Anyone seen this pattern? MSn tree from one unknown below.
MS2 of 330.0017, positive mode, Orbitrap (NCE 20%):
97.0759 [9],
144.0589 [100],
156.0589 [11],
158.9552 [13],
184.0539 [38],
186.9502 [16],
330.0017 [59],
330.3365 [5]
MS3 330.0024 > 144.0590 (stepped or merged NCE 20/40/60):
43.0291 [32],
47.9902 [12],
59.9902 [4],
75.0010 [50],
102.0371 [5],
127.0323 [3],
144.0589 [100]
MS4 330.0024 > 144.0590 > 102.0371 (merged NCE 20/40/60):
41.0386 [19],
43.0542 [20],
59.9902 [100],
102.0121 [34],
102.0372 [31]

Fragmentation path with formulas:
C10H13BrN5OS+ -(C5H3BrN2O)-> C5H10N3S+ -(CH2N2)-> C4H8NS+
Q: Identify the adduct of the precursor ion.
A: [M+H]+
Q: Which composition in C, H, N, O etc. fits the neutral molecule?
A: C10H12BrN5OS
Q: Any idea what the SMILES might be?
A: CC(C)c1nnc(NC(=O)Cn2cc(Br)cn2)s1
